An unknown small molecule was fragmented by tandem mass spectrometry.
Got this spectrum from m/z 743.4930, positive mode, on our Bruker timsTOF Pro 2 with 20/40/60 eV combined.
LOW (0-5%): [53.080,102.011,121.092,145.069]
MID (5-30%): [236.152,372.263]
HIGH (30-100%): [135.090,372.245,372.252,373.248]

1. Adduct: [2M+H]+
2. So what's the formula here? C19H29N7O
3. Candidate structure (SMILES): C1C(O)CN(c2cc(N(C)C)ncn2)C1CNCc1c2c(nn1C)CCC2
